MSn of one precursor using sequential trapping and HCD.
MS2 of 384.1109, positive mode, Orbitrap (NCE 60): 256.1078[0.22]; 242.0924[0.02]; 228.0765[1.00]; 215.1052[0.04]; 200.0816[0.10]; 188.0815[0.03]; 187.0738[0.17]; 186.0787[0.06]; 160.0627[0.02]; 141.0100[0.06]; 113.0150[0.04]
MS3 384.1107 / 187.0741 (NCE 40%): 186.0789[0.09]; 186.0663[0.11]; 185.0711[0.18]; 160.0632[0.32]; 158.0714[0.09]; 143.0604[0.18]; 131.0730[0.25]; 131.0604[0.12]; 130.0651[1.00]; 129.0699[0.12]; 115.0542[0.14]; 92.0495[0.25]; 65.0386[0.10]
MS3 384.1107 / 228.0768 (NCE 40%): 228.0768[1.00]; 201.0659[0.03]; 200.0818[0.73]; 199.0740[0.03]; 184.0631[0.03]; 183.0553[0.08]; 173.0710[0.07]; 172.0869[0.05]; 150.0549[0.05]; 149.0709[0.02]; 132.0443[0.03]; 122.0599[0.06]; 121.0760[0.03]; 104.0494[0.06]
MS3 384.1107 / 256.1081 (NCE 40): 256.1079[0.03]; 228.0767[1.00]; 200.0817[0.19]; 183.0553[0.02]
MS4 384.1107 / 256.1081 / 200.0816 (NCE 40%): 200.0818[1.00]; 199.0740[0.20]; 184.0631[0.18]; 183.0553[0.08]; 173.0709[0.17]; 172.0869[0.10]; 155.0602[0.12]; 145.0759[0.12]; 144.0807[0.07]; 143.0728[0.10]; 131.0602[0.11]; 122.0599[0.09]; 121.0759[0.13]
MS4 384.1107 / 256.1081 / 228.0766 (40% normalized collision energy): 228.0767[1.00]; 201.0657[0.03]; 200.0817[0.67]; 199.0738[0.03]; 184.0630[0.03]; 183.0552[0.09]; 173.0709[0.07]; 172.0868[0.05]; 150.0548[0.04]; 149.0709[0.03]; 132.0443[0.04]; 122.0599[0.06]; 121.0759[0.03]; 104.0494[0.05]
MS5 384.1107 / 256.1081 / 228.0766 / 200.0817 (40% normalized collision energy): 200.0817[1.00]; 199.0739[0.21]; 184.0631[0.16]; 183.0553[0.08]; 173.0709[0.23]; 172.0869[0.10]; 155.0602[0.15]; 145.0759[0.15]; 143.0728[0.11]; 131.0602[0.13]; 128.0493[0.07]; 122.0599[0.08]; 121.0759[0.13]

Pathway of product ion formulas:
C20H19ClN3O3+, minus C10H10ClO2 gives C10H9N3O+
C20H19ClN3O3+, minus C8H9ClO gives C12H10N3O2+
C20H19ClN3O3+, minus C6H5ClO gives C14H14N3O2+, minus C3H4O gives C11H10N3O+
C20H19ClN3O3+, minus C6H5ClO gives C14H14N3O2+, minus C2H4 gives C12H10N3O2+, minus CO gives C11H10N3O+
Adduct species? [M+H]+
What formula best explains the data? C20H18ClN3O3
Q: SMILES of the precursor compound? CCOc1ccc(-c2cccc(NC(=O)COc3ccc(Cl)cc3)c2)nn1
